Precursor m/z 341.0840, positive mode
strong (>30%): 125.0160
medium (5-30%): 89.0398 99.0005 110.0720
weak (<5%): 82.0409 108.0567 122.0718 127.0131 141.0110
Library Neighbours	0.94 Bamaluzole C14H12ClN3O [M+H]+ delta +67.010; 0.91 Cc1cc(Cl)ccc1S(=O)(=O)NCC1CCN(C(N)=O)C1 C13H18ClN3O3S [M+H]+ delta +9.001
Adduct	[M+H]+
Candidate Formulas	C14H17ClN4O2S (+1.9 ppm), C9H12ClF3N8O (-2.2 ppm), C17H19ClFO2P (-8.2 ppm); 109 CHNOPSFCl formulas within 10 ppm
Formula	C14H17ClN4O2S
Fragments	125.0160 C7H6Cl+, 110.0720 C5H8N3+, 89.0398 C7H5+
Groups	sulfonamide; benzene ring; aryl chloride
Smiles	Cc1cccc(Cl)c1S(=O)(=O)NCCn1cnnc1C1CC1
Instrument	Bruker timsTOF Pro 2
Collision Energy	60 eV
Ccs	172.6
